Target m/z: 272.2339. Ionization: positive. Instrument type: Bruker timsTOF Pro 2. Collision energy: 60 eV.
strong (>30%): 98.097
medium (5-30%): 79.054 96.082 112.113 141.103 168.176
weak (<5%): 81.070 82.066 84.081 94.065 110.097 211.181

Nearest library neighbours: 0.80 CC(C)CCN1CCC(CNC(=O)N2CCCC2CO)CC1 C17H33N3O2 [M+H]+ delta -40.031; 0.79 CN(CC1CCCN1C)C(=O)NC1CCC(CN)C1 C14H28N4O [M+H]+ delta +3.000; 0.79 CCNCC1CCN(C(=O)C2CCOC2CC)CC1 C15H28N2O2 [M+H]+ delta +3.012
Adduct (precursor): [M+H]+
What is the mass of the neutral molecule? 271.2260
Candidate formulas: C14H29N3O2 (+2.4 ppm)
Which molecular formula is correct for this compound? C14H29N3O2
Give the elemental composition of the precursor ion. C14H30N3O2+
Identify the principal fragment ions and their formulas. 168.176 C11H22N+; 141.103 C7H13N2O+; 98.097 C6H12N+
Key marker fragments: 84.081 = tetrahydropyridinium (piperidine type)
Which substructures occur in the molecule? alcohol; tertiary amine; urea; piperidine
Enter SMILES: CC(C)CCN1CCC(CNC(=O)NCCO)CC1
